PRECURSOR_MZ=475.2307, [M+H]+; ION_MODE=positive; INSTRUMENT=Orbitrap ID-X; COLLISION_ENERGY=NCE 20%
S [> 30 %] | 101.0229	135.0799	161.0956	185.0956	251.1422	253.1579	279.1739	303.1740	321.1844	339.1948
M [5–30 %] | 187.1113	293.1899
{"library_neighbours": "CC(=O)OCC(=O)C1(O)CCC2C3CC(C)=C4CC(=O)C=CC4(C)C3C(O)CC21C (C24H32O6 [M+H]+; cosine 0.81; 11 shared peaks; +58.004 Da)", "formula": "C26H34O8", "fragments": "321.1844 C22H25O2+; 303.1740 C22H23O+; 253.1579 C18H21O+; 161.0956 C11H13O+; 135.0799 C9H11O+", "class": "Lipids and lipid-like molecules > Steroids and steroid derivatives > Pregnane steroids", "smiles": "CC1CC2C(C(O)CC3(C)C2CCC3(O)C(=O)COC(=O)CCC(=O)O)C2(C)C=CC(=O)C=C12", "name": "Methylprednisolone hemisuccinate"}
